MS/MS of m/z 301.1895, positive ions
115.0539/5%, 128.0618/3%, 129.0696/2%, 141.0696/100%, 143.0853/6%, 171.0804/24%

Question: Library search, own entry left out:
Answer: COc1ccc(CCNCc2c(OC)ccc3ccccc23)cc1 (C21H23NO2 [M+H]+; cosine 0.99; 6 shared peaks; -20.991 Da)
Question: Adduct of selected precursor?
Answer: [M+H]+
Question: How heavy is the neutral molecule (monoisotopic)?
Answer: 300.1838
Question: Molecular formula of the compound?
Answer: C18H24N2O2
Question: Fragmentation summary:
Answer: 171.0804 C12H11O+; 143.0853 C11H11+; 141.0696 C11H9+
Question: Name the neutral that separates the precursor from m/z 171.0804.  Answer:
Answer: C6H14N2O
Question: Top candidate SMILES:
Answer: COc1ccc2ccccc2c1CNCCN1CCOCC1
Question: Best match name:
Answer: N-[(2-methoxynaphthalen-1-yl)methyl]-2-(morpholin-4-yl)ethanamine
Question: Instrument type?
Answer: Orbitrap ID-X
Question: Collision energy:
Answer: NCE 60%
